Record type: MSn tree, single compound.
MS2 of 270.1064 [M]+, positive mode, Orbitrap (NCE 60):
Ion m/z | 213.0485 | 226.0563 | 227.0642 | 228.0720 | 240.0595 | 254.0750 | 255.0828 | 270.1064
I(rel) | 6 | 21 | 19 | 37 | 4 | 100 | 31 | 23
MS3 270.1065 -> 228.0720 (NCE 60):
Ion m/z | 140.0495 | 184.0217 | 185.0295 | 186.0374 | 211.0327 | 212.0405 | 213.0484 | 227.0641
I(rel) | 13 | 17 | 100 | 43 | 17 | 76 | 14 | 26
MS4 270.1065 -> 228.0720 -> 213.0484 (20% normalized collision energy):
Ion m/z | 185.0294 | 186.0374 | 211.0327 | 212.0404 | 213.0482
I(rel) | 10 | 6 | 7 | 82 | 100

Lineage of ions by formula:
C15H16N3S+ -(C2H4N)-> C13H12N2S+ -(CH3)-> C12H9N2S+
Identify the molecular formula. C15H16N3S+
Top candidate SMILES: CNc1ccc2nc3ccc(=[N+](C)C)cc-3sc2c1
